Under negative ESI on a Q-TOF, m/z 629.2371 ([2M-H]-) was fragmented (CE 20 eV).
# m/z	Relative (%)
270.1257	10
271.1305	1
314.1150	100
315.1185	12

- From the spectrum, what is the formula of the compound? C16H17N3O4
- What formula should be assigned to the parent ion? C32H33N6O8-
- Write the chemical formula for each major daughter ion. 314.1150 C16H16N3O4-; 270.1257 C15H16N3O2-
- Unsaturation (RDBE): 10
- functional_groups: carboxylic acid, amide, methoxy, benzene ring, pyrazole
- Annotation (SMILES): COc1cc(NC(=O)C2CC2c2cnn(C)c2)ccc1C(=O)O
